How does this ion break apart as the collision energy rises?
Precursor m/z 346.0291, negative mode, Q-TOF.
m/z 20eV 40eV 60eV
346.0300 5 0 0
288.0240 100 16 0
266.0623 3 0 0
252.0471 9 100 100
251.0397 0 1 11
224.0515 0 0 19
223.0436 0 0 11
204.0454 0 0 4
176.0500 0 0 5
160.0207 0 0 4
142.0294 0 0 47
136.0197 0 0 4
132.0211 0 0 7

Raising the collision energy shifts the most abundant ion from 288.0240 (C15H8ClFNO2-) to 252.0471 (C15H7FNO2-).
adduct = [M-H]-
fragments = 288.0240 C15H8ClFNO2-, 252.0471 C15H7FNO2-, 251.0397 C15H6FNO2-, 224.0515 C14H7FNO-, 142.0294 C9H4NO-
formula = C17H11ClFNO4
smiles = O=C(O)COc1cccc(C=C(Cl)c2nc3cc(F)ccc3o2)c1
